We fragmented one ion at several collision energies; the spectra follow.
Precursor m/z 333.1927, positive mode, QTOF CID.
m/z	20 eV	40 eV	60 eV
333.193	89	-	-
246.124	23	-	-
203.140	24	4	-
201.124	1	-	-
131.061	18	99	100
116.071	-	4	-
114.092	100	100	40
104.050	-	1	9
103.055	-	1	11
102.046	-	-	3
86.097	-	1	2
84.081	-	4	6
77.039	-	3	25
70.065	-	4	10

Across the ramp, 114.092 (C6H12NO+) is the base peak at the low end and 131.061 (C8H7N2+) at the high end.
Question: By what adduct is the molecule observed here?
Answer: [M+H]+
Question: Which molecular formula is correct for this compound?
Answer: C17H24N4O3
Question: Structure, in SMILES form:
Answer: COC(=O)CN(CCN1CCOCC1)Cc1ccc2cn[nH]c2c1
